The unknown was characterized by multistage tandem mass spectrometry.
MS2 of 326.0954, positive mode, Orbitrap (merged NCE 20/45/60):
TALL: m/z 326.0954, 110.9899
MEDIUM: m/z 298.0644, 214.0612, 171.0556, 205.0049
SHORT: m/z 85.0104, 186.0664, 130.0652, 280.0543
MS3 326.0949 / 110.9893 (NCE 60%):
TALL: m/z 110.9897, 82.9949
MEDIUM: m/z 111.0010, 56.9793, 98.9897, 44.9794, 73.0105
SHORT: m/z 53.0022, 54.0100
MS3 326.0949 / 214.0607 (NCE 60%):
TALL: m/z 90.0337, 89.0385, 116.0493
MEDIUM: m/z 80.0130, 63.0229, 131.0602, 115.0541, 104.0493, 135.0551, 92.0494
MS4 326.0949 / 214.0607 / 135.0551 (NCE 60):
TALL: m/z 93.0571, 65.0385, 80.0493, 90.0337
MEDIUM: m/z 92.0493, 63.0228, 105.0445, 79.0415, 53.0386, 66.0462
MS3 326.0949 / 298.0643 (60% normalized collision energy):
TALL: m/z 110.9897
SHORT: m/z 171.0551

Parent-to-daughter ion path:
C17H16N3O2S+, minus C12H13N3O gives C5H3OS+
C17H16N3O2S+, minus C6H8S gives C11H8N3O2+
C17H16N3O2S+, minus C2H4 gives C15H12N3O2S+
{"adduct": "[M+H]+", "formula": "C17H15N3O2S", "smiles": "c1csc(C(=O)Nc2cccc(-c3ccc(OCC)nn3)c2)c1"}
